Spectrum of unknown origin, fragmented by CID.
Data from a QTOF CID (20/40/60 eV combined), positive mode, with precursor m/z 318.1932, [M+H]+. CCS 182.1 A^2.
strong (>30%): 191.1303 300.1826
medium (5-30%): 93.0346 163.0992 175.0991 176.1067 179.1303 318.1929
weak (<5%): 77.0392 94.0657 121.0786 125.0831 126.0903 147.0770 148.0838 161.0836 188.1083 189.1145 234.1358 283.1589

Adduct [M+H]+ -> M = 318.1932 - 1.0073 = 317.1859 Da
Formula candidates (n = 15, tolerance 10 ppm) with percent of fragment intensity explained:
C13H24FN5O3 -1.2 ppm, 93%
C16H23N5O2 +2.4 ppm, 98%
C14H28N3O3P -2.9 ppm, 95%
C16H23N5O2 is favoured by the fragmentation data (+2.4 ppm; RDBE 8).
How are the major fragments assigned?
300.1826 C16H22N5O+, loss of water (H2O)
191.1303 C10H15N4+, loss of C6H9NO2
179.1303 C9H15N4+, loss of C7H9NO2
176.1067 C11H14NO+, loss of C5H10N4O
175.0991 C9H11N4+, loss of C7H13NO2
163.0992 C8H11N4+, loss of C8H13NO2
93.0346 C6H5O+, loss of C10H19N5O
Q: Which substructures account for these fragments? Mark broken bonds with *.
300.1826 *C1CC(c2nnc(N(C)C)[nH]2)CC1CNC(=O)C#CC1CC1
191.1303 *CC1CC(c2nnc(N(C)C)[nH]2)CC1*
179.1303 *C1CC(c2nnc(N(C)C)[nH]2)CC1*
175.0991 *C1CC(c2nnc(N(C)C)[nH]2)CC1*
Hence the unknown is CN(C)c1nnc(C2CC(O)C(CNC(=O)C#CC3CC3)C2)[nH]1, corresponding to C16H23N5O2.
